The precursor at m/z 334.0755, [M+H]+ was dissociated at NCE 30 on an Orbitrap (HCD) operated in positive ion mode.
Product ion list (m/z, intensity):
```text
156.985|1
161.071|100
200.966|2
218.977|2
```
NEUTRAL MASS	333.0680
FORMULA	C16H13ClFN3O2
FRAGMENTS	161.071 C9H9N2O+
RDBE	11
SMILES	Cn1nc(CNC(=O)c2ccc(F)cc2Cl)cc1-c1ccco1
